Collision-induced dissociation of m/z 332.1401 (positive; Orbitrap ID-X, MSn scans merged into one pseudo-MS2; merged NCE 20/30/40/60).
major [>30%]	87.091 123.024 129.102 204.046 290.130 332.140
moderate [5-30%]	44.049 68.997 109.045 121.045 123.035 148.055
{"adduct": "[M+H]+", "formula": "C17H18FN3O3", "smiles": "c1(-c2cc(CC(=O)N3CCN(C(C)=O)CC3)no2)ccc(F)cc1"}
